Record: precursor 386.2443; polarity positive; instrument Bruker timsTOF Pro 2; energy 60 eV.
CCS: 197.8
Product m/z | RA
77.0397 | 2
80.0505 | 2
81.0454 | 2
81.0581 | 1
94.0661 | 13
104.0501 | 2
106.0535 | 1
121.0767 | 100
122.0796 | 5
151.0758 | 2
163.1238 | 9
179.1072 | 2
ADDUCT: [M+H]+
CANDIDATE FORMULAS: C17H34F3N3OS (-1.2 ppm), C22H31N3O3 (+1.3 ppm), C20H36NO4P (-3.0 ppm), C18H35F3NO2P (+3.3 ppm); 44 CHNOPSFCl formulas within 10 ppm
FORMULA: C22H31N3O3
FRAGMENTS: 163.1238 C10H15N2+; 121.0767 C7H9N2+; 94.0661 C6H8N+
DIAGNOSTIC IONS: 77.0397 = phenyl
SMILES: COc1ccc(C(C)(C)C(=O)NC2CCCc3cn(C(C)C)nc32)cc1OC
